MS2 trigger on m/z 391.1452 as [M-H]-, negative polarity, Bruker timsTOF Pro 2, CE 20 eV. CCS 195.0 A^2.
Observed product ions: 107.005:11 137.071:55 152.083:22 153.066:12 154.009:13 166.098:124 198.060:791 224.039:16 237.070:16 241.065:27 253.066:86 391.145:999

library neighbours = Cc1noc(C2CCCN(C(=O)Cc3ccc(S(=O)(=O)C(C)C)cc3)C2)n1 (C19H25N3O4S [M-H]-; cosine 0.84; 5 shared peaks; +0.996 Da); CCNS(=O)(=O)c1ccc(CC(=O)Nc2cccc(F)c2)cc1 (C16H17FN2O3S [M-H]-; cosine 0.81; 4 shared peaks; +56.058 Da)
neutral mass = 392.1518
candidate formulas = C13H27F2N2O7P (+0.2 ppm), C18H24N4O4S (+1.7 ppm), C17H29ClF4OS (-9.9 ppm); 130 CHNOPSFCl formulas within 10 ppm
formula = C18H24N4O4S
precursor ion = C18H23N4O4S-
smiles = CCNS(=O)(=O)c1ccc(CC(=O)N2CCCC(c3nc(C)no3)C2)cc1
